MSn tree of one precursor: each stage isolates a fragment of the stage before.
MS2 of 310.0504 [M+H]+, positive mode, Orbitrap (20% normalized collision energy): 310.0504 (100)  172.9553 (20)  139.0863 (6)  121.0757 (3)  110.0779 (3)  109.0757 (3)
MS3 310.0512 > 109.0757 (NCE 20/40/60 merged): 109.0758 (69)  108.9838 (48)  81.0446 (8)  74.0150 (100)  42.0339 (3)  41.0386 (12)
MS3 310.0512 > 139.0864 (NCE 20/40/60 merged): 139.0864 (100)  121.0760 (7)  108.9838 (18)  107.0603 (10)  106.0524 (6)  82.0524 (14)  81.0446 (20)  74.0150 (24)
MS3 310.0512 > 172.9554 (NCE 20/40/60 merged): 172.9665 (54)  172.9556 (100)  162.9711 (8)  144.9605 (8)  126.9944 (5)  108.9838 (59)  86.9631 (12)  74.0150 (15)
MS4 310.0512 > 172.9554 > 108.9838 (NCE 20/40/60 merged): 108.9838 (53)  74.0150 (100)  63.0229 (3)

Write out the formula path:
C14H14Cl2N3O+ -(C8H5Cl2NO)-> C6H9N2+
C14H14Cl2N3O+ -(C7H11N3)-> C7H3Cl2O+ -(CHClO)-> C6H2Cl+
Which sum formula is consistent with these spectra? C14H13Cl2N3O. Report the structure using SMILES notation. O=C(c1ccc(Cl)cc1Cl)N1CC(Cn2ccnc2)C1.
